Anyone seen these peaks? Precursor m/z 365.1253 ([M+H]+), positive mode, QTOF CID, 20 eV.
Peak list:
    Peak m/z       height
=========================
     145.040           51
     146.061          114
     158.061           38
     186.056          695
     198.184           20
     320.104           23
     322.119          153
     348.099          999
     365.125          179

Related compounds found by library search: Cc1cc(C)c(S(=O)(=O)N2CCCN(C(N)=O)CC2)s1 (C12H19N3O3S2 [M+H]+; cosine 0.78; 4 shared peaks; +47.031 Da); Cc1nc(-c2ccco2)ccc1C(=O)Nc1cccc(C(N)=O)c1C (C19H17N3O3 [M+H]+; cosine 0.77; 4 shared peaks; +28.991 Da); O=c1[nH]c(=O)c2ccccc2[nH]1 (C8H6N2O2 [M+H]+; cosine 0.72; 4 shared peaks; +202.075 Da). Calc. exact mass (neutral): 364.1172. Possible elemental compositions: C19H16N4O4 (+2.4 ppm), C14H16F4N4O3 (+6.0 ppm), C21H20ClF3 (-7.0 ppm), C17H26Cl2O4 (-7.7 ppm); 111 CHNOPSFCl formulas within 10 ppm. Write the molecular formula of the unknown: C19H16N4O4. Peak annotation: 348.099 C19H14N3O4+; 322.119 C18H16N3O3+; 186.056 C11H8NO2+; 158.061 C10H8NO+; 146.061 C9H8NO+; 145.040 C8H5N2O+. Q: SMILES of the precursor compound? NC(=O)Nc1cccc(NC(=O)c2cc(-c3ccc4c(c3)CCO4)no2)c1.
